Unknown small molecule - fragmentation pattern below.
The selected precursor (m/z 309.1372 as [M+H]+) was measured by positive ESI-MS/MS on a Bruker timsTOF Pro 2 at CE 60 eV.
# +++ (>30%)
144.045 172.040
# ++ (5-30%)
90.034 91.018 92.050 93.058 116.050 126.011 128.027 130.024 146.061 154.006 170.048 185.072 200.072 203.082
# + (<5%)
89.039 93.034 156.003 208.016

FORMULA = C16H21ClN2O2
SMILES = Clc1ccc(C(=O)N(C)C(C)C)cc1NC(=O)C1CCC1
NAME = 4-chloro-3-cyclobutaneamido-N-methyl-N-(propan-2-yl)benzamide
